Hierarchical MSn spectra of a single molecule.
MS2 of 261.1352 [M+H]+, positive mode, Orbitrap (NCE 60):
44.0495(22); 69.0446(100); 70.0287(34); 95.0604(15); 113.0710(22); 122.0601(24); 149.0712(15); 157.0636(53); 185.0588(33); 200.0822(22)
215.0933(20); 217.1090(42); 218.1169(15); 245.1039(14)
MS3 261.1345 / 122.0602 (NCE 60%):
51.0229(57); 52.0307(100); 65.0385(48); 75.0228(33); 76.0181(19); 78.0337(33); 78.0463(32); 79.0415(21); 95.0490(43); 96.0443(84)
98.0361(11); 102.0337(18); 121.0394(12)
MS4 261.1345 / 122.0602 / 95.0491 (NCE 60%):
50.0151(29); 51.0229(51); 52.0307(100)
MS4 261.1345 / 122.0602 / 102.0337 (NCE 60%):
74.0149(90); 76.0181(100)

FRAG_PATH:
C13H17N4O2+, minus C6H9N3O gives C7H8NO+, minus CHN gives C6H7O+
C13H17N4O2+, minus C6H9N3O gives C7H8NO+, minus H4O gives C7H4N+
{"formula": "C13H16N4O2", "class": "Benzenoids > Benzene and substituted derivatives > Aniline and substituted anilines", "smiles": "COc1ccc(Nc2nccc(NCCO)n2)cc1", "name": "Cardiogenol C"}
